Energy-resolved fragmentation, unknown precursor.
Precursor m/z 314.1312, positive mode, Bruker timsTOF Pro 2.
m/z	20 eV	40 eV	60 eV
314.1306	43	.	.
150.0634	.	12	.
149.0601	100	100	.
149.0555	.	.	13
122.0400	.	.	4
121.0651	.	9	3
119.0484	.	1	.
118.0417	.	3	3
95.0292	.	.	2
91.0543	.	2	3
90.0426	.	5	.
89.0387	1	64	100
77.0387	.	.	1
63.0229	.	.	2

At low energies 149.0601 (C9H9O2+) dominates the spectrum; 89.0387 (C7H5+) does so at high energies.
{"adduct": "[M+H]+", "fragments": "149.0601 C9H9O2+; 89.0387 C7H5+", "formula": "C17H16FN3O2", "name": "N-[(5-fluoro-1H-1,3-benzodiazol-2-yl)methyl]-4-(methoxymethyl)benzamide", "smiles": "COCc1ccc(C(=O)NCc2nc3cc(F)ccc3[nH]2)cc1"}
